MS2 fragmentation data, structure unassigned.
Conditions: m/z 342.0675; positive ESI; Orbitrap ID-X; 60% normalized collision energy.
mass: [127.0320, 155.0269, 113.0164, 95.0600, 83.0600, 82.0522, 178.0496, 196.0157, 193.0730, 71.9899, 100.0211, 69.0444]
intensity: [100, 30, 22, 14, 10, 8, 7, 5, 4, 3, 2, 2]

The [M+H]+ assignment implies a neutral mass of 342.0675 - 1.0073 = 341.0602 Da.
Within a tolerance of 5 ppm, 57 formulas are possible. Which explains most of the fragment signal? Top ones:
C14H16ClN3O3S +0.4 ppm, 100%
C13H16N3O4PS +0.9 ppm, 100%
C12H12FN5O4S +2.4 ppm, 100%
C9H17Cl2N7OS +2.9 ppm, 100%
C10H14F3N5OS2 +3.0 ppm, 100%
Explained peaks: C14H16ClN3O3S ties C13H16N3O4PS. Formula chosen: C14H16ClN3O3S (+0.4 ppm, RDBE 8).
Interpreting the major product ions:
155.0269 C6H7N2OS+, loss of C8H10ClNO2
127.0320 C5H7N2S+, loss of C9H10ClNO3
113.0164 C4H5N2S+, loss of C10H12ClNO3
83.0600 C4H7N2+, loss of C10H10ClNO3S
82.0522 C4H6N2+, loss of C10H11ClNO3S
Rough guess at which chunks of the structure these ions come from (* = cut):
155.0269 *C(=O)CSc1nccn1C
127.0320 *CSc1nccn1C
113.0164 *Sc1nccn1C
83.0600 *c1nccn1C
Assigned: N-(5-chloro-2,4-dimethoxyphenyl)-2-[(1-methyl-1H-imidazol-2-yl)sulfanyl]acetamide / C14H16ClN3O3S / COc1cc(OC)c(NC(=O)CSc2nccn2C)cc1Cl
